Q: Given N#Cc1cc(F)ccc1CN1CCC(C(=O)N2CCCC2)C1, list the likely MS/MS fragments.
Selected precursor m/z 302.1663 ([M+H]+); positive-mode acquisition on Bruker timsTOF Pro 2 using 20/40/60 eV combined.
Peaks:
98.061, 2 "C5H8NO+" | 107.030, 8 "C7H4F+" | 134.041, 58 "C8H5FN+" | 175.069, 2 "C10H8FN2+" | 203.099, 8 "C12H12FN2+" | 231.094, 16 "C13H12FN2O+" | 302.168, 100 "C17H21FN3O+"
Ion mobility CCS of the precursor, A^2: 171.9
